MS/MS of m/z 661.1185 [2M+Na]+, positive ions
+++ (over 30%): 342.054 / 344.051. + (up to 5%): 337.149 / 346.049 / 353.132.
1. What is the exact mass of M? 319.0645
2. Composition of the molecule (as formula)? C13H18ClNO4S
3. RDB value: 5
4. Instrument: Bruker timsTOF Pro 2
5. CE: stepped 20/40/60 eV
6. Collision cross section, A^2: 256.6
